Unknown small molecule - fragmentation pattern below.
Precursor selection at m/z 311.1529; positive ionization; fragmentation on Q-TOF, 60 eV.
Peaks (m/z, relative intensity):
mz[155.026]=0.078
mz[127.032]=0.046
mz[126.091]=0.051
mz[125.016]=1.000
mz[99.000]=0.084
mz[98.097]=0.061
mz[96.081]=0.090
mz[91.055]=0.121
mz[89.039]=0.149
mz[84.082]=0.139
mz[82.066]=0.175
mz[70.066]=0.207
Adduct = [M+H]+
Formula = C16H23ClN2O2
Smiles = CNCC1CCCN(C(=O)COc2cccc(Cl)c2C)C1
